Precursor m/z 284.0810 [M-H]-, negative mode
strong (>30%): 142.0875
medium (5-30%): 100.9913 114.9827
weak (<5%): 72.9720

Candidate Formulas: C12H16ClN3O3 (+0.9 ppm), C10H18ClF2N3S (+1.7 ppm), C13H11N5O3 (+7.3 ppm), C10H13ClFN7 (-7.8 ppm); 29 CHNOPSFCl formulas within 10 ppm
Formula: C12H16ClN3O3
Smiles: CC1(C)CCN(C(=O)Cn2cc(Cl)cn2)C1C(=O)O
Instrument: Bruker timsTOF Pro 2
Collision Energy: 40 eV
Ccs: 165.0
